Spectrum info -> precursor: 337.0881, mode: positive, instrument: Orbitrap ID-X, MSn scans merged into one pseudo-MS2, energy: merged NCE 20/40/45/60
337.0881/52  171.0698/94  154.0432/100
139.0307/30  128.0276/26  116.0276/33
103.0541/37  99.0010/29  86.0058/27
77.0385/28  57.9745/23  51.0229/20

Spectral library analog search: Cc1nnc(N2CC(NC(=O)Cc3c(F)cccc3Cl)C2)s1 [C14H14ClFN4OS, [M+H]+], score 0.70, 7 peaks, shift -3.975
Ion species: [M+H]+
Give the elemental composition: C15H17ClN4OS
Major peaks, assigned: 171.0698 C6H11N4S+; 154.0432 C6H8N3S+; 139.0307 C8H8Cl+; 128.0276 C4H6N3S+; 116.0276 C3H6N3S+; 103.0541 C8H7+; 99.0010 C3H3N2S+; 77.0385 C6H5+
Characteristic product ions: 77.0385 = phenyl
What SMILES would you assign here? c1ccc(CCC(=O)NC2CN(c3nnc(C)s3)C2)cc1Cl
What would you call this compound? 3-(3-Chlorophenyl)-N-[1-(5-methyl-1,3,4-thiadiazol-2-yl)azetidin-3-yl]propanamide
